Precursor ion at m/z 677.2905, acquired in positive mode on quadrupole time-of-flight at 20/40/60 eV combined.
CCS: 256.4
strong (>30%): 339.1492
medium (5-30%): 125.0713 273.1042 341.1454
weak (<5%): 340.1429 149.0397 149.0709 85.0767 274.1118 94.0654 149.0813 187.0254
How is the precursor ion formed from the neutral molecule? [2M+H]+
Q: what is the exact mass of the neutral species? 338.1413
Proposed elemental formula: C15H22N4O3S
Top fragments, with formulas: 125.0713 C6H9N2O+
Putative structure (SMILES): O=S(=O)(c1cnn2c1OCCC2)N1CCN(C23CC(C2)C3)CC1
What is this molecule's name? 1-{bicyclo[1.1.1]pentan-1-yl}-4-{5H,6H,7H-pyrazolo[3,2-b][1,3]oxazine-3-sulfonyl}piperazine
